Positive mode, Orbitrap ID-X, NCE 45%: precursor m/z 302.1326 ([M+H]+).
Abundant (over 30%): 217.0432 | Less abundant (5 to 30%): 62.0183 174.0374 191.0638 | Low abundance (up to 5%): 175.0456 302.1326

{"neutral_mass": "301.1249", "precursor_ion": "C16H20N3OS+", "fragments": "217.0432 C11H9N2OS+; 191.0638 C10H11N2S+; 174.0374 C10H8NS+", "formula": "C16H19N3OS", "rdbe": "9", "groups": "urea, pyridine, thiophene", "smiles": "O=C(NCc1cncc(-c2cccs2)c1)NC1CCCC1"}
